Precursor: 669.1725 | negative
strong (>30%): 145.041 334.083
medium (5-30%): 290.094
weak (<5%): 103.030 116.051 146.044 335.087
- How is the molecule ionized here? [2M-H]-
- Proposed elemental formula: C18H13N3O4
- Product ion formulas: 334.083 C18H12N3O4-; 290.094 C17H12N3O2-; 145.041 C8H5N2O-; 116.051 C8H6N-
- Number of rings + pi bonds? 14
- Structure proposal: O=C(O)C1CN(C(=O)c2cc(-c3ccncc3)on2)c2ccccc21
- MS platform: Bruker timsTOF Pro 2
- Collision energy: 20/40/60 eV combined
- CCS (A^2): 244.4
